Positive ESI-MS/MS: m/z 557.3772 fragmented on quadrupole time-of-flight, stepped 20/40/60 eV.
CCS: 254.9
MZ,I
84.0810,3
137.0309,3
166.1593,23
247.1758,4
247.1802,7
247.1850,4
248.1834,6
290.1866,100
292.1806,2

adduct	[2M+Na]+
neutral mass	267.1947
formula	C14H25N3O2
smiles	C=CCN(CCC(=O)NC(N)=O)CC1CCCCC1
